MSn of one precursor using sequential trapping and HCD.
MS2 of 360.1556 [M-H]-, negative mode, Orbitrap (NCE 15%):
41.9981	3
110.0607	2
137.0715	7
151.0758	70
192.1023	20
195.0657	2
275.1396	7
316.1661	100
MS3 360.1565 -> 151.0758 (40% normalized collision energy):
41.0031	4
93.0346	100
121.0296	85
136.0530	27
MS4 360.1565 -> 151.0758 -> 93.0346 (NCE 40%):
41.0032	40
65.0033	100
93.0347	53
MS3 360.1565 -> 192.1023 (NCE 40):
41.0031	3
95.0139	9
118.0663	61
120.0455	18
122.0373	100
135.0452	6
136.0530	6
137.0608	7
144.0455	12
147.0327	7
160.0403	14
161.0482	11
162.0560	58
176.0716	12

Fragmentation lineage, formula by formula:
C18H22N3O5- -(C9H11N3O3)-> C9H11O2- -(C3H6O)-> C6H5O-
C18H22N3O5- -(C7H8N2O3)-> C11H14NO2-
MolecularFormula: C18H23N3O5. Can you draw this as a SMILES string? COc1cc(OC)cc(C(C(=O)O)N2CCCC(c3nc(C)no3)C2)c1. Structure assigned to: 2-(3,5-dimethoxyphenyl)-2-[3-(3-methyl-1,2,4-oxadiazol-5-yl)piperidin-1-yl]acetic acid.
